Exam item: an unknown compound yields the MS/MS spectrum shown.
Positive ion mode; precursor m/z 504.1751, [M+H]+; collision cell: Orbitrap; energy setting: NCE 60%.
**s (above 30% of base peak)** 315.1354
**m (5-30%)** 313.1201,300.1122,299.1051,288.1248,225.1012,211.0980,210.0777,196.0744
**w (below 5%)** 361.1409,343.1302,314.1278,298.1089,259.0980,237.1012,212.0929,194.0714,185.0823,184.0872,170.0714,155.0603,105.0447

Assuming [M+H]+, what neutral mass results? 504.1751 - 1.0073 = 503.1678 Da.
Mass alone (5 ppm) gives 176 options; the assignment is C26H20F3N7O, error -0.6 ppm, RDBE 19.
What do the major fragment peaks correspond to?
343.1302 C19H15N6O+, loss of C7H6F3N
225.1012 C14H13N2O+, loss of C12H8F3N5
210.0777 C11H8N5+, loss of C15H13F3N2O
Fragment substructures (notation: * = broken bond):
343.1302 *C(=O)c1ccc(C)c(Nc2nc(-c3cccnc3)nc3c2cnn3C)c1
225.1012 *Nc1cc(C(=O)Nc2cccc(*)c2)ccc1C
210.0777 *c1nc(-c2cccnc2)nc2c1cnn2C
What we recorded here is NVP-BHG712, with formula C26H20F3N7O and SMILES Cc1ccc(C(=O)Nc2cccc(C(F)(F)F)c2)cc1Nc1nc(-c2cccnc2)nc2c1cnn2C.
